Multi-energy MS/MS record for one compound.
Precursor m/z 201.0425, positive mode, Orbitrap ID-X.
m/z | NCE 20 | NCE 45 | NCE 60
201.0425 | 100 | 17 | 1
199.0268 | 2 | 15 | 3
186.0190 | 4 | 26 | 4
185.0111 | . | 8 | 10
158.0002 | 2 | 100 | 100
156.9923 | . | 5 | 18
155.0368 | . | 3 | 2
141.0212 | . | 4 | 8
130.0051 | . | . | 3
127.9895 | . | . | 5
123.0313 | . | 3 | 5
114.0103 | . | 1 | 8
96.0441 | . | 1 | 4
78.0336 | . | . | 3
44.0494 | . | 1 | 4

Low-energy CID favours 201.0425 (C8H10ClN2O2+), whereas high-energy CID favours 158.0002 (C6H5ClNO2+).
State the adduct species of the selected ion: [M+H]+
Molecular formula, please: C8H9ClN2O2
Enter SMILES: CN(C)c1ncc(C(=O)O)cc1Cl
